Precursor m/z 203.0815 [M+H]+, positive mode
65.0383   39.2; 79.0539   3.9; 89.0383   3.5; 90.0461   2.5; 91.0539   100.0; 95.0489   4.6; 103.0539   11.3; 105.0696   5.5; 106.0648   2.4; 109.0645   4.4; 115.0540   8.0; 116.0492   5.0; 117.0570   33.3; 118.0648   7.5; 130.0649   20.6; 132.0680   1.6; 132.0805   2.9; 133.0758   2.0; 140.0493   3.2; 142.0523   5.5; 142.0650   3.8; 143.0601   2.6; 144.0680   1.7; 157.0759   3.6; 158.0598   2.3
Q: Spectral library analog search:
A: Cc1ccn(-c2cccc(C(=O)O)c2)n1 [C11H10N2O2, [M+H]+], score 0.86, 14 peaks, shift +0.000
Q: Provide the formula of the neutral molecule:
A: C11H10N2O2
Q: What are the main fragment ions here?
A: 157.0759 C10H9N2+, 142.0650 C10H8N+, 142.0523 C9H6N2+, 91.0539 C7H7+, 79.0539 C6H7+
Q: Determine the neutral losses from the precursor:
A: CH2O2 (formic acid (or H2O + CO)) to 157.0759
Q: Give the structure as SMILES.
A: Cc1ccccc1-n1cc(C(=O)O)cn1
Q: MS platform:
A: Orbitrap ID-X
Q: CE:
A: NCE 60%
